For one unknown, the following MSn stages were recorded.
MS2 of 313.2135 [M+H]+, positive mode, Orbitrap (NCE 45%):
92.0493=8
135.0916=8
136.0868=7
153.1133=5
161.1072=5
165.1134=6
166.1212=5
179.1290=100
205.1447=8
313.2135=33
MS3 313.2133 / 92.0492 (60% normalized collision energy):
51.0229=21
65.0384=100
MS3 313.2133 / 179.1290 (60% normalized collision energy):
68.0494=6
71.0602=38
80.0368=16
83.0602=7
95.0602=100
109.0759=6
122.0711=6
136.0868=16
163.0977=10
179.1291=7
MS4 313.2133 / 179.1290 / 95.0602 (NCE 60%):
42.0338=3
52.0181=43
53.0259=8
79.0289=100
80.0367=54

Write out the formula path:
C17H25N6+, minus C11H19N5 gives C6H6N+
C17H25N6+, minus C8H10N2 gives C9H15N4+, minus C4H8N2 gives C5H7N2+
FORMULA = C17H24N6
SMILES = C1CN(Cc2ccncc2)CCN1c1cc(C)nc(N(C)C)n1
NAME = N,N,4-trimethyl-6-{4-[(pyridin-4-yl)methyl]piperazin-1-yl}pyrimidin-2-amine
